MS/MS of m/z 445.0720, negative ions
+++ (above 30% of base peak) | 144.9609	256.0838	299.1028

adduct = [M-H]-
candidate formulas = C24H18F4S2 (+1.5 ppm), C22H20Cl2N2O4 (-1.7 ppm), C13H18F3N4O8P (-4.8 ppm); 185 CHNOPSFCl formulas within 5 ppm
formula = C22H20Cl2N2O4
fragments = 299.1028 C16H15N2O4-; 256.0838 C14H12N2O3-; 144.9609 C6H3Cl2-
rdbe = 13
smiles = COc1ccc(N2C(=O)C3CCCCC3C2=O)cc1NC(=O)c1ccc(Cl)cc1Cl
name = 2,4-dichloro-N-[5-(1,3-dioxooctahydro-2H-isoindol-2-yl)-2-methoxyphenyl]benzamide
instrument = Orbitrap ID-X
collision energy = NCE 45%
